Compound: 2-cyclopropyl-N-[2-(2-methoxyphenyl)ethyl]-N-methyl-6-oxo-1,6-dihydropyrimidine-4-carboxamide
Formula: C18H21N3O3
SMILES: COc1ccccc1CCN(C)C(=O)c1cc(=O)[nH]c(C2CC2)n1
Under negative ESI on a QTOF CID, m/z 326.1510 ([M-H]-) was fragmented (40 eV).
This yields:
1) 66.0359  9
2) 134.0487  8
3) 135.0568  100
4) 149.0726  5
5) 192.0781  60
6) 204.0786  20
